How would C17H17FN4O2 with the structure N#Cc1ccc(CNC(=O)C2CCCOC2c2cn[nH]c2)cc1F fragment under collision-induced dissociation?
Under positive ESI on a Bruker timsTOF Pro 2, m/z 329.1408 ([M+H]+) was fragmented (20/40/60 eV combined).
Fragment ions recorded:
m/z	intensità	assegnazione
80.050	10	C5H6N+
81.045	27	C4H5N2+
107.030	15	C7H4F+
107.061	15	C6H7N2+
134.041	59	C8H5FN+
135.092	13	C8H11N2+
153.103	35
329.142	100	C17H18FN4O2+
Ion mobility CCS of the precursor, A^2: 171.4
